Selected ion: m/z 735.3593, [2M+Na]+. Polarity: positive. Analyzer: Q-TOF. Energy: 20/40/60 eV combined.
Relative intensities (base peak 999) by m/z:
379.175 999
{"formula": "C19H24N4O3", "fragments": "379.175 C19H24N4NaO3+"}
